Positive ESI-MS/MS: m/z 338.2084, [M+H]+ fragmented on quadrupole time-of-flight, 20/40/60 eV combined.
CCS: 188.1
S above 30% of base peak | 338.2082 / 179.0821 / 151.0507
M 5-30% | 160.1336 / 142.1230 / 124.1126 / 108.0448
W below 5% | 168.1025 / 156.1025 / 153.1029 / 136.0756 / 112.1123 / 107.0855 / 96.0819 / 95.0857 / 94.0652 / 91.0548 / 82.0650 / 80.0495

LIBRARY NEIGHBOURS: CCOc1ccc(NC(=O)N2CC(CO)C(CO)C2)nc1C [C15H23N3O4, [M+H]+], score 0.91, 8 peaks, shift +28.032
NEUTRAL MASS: 337.2002
CANDIDATE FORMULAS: C10H27N9O2S (+0.8 ppm), C15H32NO5P (-2.0 ppm), C17H27N3O4 (+2.9 ppm), C17H30ClF2NO (+8.1 ppm), C14H29ClFN5O (-9.9 ppm); 25 CHNOPSFCl formulas within 10 ppm
FORMULA: C17H27N3O4
PRECURSOR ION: C17H28N3O4+
FRAGMENTS: 179.0821 C9H11N2O2+; 160.1336 C8H18NO2+; 151.0507 C7H7N2O2+; 142.1230 C8H16NO+; 124.1126 C8H14N+; 108.0448 C6H6NO+; 95.0857 C7H11+; 80.0495 C5H6N+
GROUPS: alcohol; urea; pyridine; pyrrolidine
SMILES: c1(NC(=O)N2CC(C)(CO)C(C)(CO)C2)ccc(OCC)c(C)n1
